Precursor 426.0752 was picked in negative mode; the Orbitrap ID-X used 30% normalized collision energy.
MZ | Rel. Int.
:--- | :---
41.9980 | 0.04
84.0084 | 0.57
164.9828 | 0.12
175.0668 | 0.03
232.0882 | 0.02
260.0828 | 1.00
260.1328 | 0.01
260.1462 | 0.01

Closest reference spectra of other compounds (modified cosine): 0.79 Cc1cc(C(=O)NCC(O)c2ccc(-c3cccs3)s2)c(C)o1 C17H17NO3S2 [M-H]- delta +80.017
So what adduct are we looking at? [M-H]-
Elemental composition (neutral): C21H18FN3O2S2
Enter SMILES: Cn1nc(-c2ccc(F)cc2)cc1C(=O)NCC(O)c1ccc(-c2cccs2)s1
